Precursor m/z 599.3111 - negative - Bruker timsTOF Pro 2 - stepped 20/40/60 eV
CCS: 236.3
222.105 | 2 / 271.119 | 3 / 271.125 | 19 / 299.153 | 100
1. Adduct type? [2M-H]-
2. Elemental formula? C16H20N4O2
3. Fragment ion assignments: 299.153 C16H19N4O2-
4. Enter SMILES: CCn1cnc(C(=O)N2CCCCC2c2cccc(O)c2)n1
